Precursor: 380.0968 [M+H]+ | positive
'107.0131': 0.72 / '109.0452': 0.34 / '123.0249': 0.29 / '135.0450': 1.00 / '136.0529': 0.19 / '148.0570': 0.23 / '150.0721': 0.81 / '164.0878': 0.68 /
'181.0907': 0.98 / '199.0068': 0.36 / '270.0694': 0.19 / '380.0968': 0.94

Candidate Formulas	C9H18ClF3N7O2P (-1.3 ppm), C18H18FNO5S (+1.5 ppm), C10H13F3N9O2P (+3.5 ppm), C21H18ClN3S (-3.9 ppm); 135 CHNOPSFCl formulas within 10 ppm
Formula	C18H18FNO5S
Smiles	O=S(=O)(c1ccc2c(c1)OCCO2)N1CCOC(c2ccc(F)cc2)C1
Instrument	Bruker timsTOF Pro 2
Collision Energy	stepped 20/40/60 eV
Ccs	185.3
